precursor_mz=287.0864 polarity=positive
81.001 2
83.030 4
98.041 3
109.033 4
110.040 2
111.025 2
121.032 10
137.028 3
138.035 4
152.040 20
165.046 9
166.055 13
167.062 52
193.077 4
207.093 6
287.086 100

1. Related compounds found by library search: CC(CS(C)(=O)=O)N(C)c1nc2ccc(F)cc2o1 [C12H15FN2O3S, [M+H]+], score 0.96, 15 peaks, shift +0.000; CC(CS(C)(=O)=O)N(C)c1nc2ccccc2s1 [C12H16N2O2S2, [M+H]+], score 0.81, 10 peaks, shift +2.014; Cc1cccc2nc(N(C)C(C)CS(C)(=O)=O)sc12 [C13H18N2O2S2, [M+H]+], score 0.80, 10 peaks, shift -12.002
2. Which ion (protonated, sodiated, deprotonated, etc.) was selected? [M+H]+
3. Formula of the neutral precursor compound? C12H15FN2O3S
4. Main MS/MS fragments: 207.093 C11H12FN2O+; 193.077 C10H10FN2O+; 167.062 C8H8FN2O+; 165.046 C8H6FN2O+; 138.035 C7H5FNO+; 121.032 C4H9O2S+; 109.033 C3H9O2S+
5. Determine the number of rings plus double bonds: 6
6. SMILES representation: CC(CS(C)(=O)=O)N(C)c1nc2c(F)cccc2o1
7. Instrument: Bruker timsTOF Pro 2
8. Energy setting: 20/40/60 eV combined
9. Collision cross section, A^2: 157.6
